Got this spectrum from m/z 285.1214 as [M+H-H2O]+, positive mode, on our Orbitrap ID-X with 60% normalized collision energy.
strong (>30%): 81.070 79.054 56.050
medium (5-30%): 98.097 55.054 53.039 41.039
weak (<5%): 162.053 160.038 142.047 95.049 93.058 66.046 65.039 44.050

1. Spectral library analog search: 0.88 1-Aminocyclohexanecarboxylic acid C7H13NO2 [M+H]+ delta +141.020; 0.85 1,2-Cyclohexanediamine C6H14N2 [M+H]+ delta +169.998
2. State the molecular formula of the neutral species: C14H17F3N2O2
3. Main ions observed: 81.070 C6H9+, 79.054 C6H7+, 56.050 C3H6N+
4. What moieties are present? alcohol; urea; benzene ring; trifluoromethyl
5. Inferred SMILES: O=C(NCCC(O)C1CC1)Nc1cccc(C(F)(F)F)c1
